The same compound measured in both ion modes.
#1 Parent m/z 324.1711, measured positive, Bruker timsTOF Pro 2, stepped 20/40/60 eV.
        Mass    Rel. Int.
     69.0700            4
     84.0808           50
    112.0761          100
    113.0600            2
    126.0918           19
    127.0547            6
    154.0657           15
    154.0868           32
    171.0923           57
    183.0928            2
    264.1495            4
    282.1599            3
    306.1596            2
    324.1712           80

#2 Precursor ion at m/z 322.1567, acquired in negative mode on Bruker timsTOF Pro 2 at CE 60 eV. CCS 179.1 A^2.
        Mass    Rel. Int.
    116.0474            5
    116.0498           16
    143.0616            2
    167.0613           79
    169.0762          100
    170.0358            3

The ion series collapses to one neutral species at 323.1638 from 324.1711 as [M+H]+, 323.1640 from 322.1567 as [M-H]-.
Question: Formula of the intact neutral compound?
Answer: C19H21N3O2
Question: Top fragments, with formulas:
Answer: from the [M-H]- precursor, 169.0762 C11H9N2-, 167.0613 C11H7N2-
Question: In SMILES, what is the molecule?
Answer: CC(=O)N1CCCC(C(=O)Nc2ncccc2-c2ccccc2)C1
